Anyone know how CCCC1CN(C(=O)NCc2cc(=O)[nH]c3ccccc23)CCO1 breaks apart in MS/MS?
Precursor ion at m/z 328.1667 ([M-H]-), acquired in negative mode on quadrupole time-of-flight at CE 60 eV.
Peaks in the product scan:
n;m/z;intensité
1;116.0503;36
2;142.0648;3
3;144.0457;100
4;146.0583;3
5;157.0526;7
6;199.0506;10
7;199.0546;3
8;200.0492;2
CCS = 182.4
